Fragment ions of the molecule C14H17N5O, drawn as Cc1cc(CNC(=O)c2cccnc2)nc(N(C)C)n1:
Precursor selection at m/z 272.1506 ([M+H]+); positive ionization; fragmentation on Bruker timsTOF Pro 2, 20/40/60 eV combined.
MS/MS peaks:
strong (>30%): 78.0346 [C5H4N+] 272.1514 [C14H18N5O+]
medium (5-30%): 95.0609 [C5H7N2+] 106.0292 [C6H4NO+] 150.1031 [C8H12N3+] 151.0997 [C7H11N4+] 165.1140 [C8H13N4+] 166.1218 254.1408 [C14H16N5+]
weak (<5%): 80.0504 [C5H6N+]
